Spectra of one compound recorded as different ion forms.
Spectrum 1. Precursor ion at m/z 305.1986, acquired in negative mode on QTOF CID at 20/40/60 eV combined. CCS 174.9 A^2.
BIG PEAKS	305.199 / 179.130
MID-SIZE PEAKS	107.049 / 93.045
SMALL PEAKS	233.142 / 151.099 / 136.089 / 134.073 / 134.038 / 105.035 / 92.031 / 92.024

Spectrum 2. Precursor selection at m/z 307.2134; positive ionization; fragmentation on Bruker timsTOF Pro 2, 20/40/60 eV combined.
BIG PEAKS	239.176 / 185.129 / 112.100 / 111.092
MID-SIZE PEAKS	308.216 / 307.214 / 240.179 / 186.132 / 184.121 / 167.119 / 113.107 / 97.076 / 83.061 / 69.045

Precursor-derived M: 306.2059 from 305.1986 as [M-H]-, 306.2061 from 307.2134 as [M+H]+.
Assigned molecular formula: C16H26N4O2. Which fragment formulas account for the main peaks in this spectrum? from the [M-H]- precursor, 179.130 C9H15N4-; 136.089 C7H10N3-; 107.049 C7H7O-; 93.045 C5H5N2-. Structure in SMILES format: CCN1CCN(C(=O)C(C)OCC2CC2)CC1c1ncc[nH]1.
